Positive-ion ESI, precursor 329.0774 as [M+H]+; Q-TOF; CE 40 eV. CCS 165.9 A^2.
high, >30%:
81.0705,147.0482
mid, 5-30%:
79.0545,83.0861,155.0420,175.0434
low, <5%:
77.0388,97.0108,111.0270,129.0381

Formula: C14H14F2N2O3S
Smiles: O=S1(=O)CCCC(Cc2nc(-c3ccc(F)cc3F)no2)C1
